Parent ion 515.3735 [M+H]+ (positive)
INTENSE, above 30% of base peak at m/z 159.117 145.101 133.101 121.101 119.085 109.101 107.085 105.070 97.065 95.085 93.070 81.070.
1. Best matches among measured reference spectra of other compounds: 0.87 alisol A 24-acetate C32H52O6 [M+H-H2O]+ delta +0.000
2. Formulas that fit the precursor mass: C24H52ClFN4O4 (+0.2 ppm), C32H50O5 (+0.8 ppm), C27H51ClF4N2 (-2.9 ppm); 35 CHNOPSFCl formulas within 5 ppm
3. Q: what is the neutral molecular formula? C32H50O5
4. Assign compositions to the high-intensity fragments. 133.101 C10H13+, 121.101 C9H13+, 107.085 C8H11+
5. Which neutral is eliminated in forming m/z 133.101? C22H38O5
6. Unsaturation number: 8
7. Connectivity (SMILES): CC(=O)OC(CC(C)C1=C2CC(O)C3C4(C)CCC(=O)C(C)(C)C4CCC3(C)C2(C)CC1)C1OC1(C)C
8. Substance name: Alisol B 23-acetate
9. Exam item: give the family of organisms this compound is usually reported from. Alismataceae
10. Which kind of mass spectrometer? Orbitrap ID-X
11. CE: NCE 60
